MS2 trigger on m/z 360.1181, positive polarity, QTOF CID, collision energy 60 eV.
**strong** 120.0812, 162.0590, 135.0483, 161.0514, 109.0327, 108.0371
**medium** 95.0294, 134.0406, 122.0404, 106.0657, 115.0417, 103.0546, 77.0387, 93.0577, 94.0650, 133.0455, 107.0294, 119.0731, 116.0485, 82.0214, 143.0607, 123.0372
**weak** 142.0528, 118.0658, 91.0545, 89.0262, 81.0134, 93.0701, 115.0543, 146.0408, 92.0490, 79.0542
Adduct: [M+H]+
Neutral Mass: 359.1104
Precursor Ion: C18H19FN3O2S+
Fragments: 161.0514 C9H6FN2+; 120.0812 C8H10N+; 103.0546 C8H7+; 95.0294 C6H4F+; 77.0387 C6H5+
Diagnostic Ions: 91.0545 = benzyl/tropylium; 77.0387 = phenyl
Formula: C18H18FN3O2S
Rdbe: 11
Groups: aniline nitrogen, sulfonamide, benzene ring, pyrazole, aryl fluoride
Smiles: c1ccc(F)c(-n2cc(S(=O)(=O)Nc3ccccc3C(C)C)cn2)c1
